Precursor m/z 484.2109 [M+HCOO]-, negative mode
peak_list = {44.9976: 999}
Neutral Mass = 439.2132
Formula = C22H26FN7O2
Smiles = COc1ccc(CCNC(=O)N2CCN(Cc3nnnn3-c3cccc(F)c3)CC2)cc1
Instrument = Orbitrap ID-X
Collision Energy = NCE 60
